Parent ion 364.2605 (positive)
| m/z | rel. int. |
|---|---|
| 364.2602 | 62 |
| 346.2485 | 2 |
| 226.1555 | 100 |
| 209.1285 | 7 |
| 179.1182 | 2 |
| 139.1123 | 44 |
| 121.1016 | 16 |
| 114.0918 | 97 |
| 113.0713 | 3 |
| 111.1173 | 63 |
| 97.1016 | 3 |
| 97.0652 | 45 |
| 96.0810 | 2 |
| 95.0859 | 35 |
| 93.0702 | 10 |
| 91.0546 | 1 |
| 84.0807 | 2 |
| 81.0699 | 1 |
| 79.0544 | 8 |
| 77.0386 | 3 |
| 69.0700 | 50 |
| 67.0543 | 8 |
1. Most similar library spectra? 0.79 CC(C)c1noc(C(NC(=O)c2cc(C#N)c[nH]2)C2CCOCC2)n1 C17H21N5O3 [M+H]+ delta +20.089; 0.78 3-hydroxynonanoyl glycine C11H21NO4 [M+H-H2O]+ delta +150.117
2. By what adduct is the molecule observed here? [M+H]+
3. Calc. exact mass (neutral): 363.2522
4. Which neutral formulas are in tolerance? C19H38ClNO3 (-2.2 ppm), C20H33N3O3 (+2.8 ppm), C20H33F4N (-4.7 ppm), C17H35ClFN5 (-9.0 ppm), C18H32F3N3O (+9.6 ppm); 17 CHNOPSFCl formulas within 10 ppm
5. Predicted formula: C20H33N3O3
6. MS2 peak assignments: 226.1555 C11H20N3O2+; 139.1123 C9H15O+; 121.1016 C9H13+; 114.0918 C6H12NO+; 111.1173 C8H15+; 97.0652 C6H9O+; 95.0859 C7H11+; 69.0700 C5H9+
7. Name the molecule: 2-(3-methylcyclohexyl)-N-[(oxan-4-yl)[3-(propan-2-yl)-1,2,4-oxadiazol-5-yl]methyl]acetamide
8. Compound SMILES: CC(C)c1noc(C(NC(=O)CC2CCCC(C)C2)C2CCOCC2)n1
9. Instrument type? Bruker timsTOF Pro 2
10. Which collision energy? 20/40/60 eV combined
11. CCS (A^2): 193.6
